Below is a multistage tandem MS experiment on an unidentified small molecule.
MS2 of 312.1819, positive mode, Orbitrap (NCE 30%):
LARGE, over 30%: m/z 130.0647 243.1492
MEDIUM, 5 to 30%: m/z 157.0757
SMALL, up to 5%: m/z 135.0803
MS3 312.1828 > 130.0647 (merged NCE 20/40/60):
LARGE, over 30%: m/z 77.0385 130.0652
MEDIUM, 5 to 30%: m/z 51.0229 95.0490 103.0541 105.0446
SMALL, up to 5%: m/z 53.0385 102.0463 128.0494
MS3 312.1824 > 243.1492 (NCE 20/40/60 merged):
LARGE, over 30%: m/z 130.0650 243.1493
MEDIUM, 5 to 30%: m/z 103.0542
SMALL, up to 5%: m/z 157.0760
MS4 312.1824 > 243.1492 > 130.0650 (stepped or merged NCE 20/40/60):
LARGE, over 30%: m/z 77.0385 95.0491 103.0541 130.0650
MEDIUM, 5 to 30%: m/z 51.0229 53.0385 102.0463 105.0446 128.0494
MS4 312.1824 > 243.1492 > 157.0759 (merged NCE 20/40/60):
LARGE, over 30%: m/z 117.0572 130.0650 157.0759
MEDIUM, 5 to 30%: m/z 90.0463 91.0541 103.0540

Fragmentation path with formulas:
C17H22N5O+ -(C8H14N4O)-> C9H8N+
C17H22N5O+ -(C2H3N3)-> C15H19N2O+ -(C6H11NO)-> C9H8N+
C17H22N5O+ -(C2H3N3)-> C15H19N2O+ -(C5H10O)-> C10H9N2+
{"adduct": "[M+H]+", "formula": "C17H21N5O", "smiles": "CC(C)C(Cn1ccnn1)NC(=O)Cn1ccc2ccccc21"}
